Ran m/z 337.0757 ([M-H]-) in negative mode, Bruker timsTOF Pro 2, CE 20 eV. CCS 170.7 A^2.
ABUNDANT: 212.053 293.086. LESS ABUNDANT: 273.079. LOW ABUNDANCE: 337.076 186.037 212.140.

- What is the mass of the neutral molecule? 338.0827
- Assigned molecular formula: C14H12F2N4O4
- Identify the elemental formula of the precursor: C14H11F2N4O4-
- Compute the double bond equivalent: 10
- Identify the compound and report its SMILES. O=C(O)C1Cn2cnnc2CN1C(=O)c1cccc(OC(F)F)c1
- Common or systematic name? 7-[3-(difluoromethoxy)benzoyl]-5H,6H,7H,8H-[1,2,4]triazolo[4,3-a]pyrazine-6-carboxylic acid
